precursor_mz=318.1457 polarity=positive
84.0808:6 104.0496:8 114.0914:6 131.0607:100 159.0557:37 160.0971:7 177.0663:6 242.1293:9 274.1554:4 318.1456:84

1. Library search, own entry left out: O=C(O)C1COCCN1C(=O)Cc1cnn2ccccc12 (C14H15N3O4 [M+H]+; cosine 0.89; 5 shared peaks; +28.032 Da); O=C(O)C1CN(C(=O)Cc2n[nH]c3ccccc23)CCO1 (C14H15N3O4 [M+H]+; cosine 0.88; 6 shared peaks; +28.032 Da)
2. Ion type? [M+H]+
3. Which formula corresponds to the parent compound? C16H19N3O4
4. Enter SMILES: COCC1(C(=O)O)CCCN1C(=O)Cc1c[nH]c2ncccc12
5. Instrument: Bruker timsTOF Pro 2
6. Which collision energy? stepped 20/40/60 eV
7. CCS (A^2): 175.1
